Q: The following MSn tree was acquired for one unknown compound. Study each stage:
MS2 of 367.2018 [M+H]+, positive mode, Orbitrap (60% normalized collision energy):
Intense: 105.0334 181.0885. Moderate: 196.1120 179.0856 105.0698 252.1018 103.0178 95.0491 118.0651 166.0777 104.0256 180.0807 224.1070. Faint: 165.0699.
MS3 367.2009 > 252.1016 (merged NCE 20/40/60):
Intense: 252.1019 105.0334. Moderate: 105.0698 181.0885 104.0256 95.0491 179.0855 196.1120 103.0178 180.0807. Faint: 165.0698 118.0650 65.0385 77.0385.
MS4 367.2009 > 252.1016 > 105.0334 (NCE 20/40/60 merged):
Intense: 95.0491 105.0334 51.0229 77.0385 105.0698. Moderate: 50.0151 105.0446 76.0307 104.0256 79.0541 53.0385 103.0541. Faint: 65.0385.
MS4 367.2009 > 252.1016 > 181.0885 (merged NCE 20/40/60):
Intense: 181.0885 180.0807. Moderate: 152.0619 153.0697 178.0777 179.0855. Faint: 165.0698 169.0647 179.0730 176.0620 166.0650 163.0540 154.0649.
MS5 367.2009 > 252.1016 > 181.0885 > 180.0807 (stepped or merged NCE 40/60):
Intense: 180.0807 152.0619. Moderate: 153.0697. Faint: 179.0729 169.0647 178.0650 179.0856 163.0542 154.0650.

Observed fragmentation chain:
C22H27N2O3+ -(C6H13NO)-> C16H14NO2+ -(C9H9NO)-> C7H5O+
C22H27N2O3+ -(C6H13NO)-> C16H14NO2+ -(C3H3O2)-> C13H11N+ -(H)-> C13H10N+
- MolecularFormula: C22H26N2O3
- SMILES: COCC1CCN(C(=O)c2ccc(C(=O)NCc3cccc(C)c3)cc2)C1
